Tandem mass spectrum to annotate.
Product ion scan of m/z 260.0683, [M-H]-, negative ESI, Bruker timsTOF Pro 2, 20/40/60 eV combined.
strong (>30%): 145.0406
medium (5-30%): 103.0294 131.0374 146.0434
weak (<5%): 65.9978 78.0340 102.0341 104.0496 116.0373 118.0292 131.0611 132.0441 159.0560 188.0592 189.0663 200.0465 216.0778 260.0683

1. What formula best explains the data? C12H11N3O4
2. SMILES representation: CN(CC(=O)O)C(=O)c1cc(-c2ccncc2)on1
